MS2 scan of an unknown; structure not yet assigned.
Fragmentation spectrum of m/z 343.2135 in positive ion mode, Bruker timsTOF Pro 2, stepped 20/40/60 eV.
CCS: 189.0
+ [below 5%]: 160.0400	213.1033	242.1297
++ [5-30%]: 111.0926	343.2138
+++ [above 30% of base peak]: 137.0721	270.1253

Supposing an [M+H]+ ion, M works out to 343.2135 - 1.0073 = 342.2062 Da.
35 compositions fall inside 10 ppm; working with C19H26N4O2 (+1.9 ppm; RDBE 9).
The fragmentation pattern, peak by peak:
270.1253 C15H16N3O2+, loss of C4H11N
242.1297 C14H16N3O+, loss of C5H11NO
137.0721 C7H9N2O+, loss of C12H18N2O
111.0926 C6H11N2+, loss of C13H16N2O2
Putative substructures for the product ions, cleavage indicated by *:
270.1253 *C(=O)c1cc(NC(=O)c2c(C)nn(C)c2C)ccc1C
242.1297 *c1cc(NC(=O)c2c(C)nn(C)c2C)ccc1C
137.0721 *C(=O)c1c(C)nn(C)c1C
111.0926 *c1c(C)nn(C)c1C
The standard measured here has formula C19H26N4O2 and structure Cc1ccc(NC(=O)c2c(C)nn(C)c2C)cc1C(=O)N(C)C(C)C.
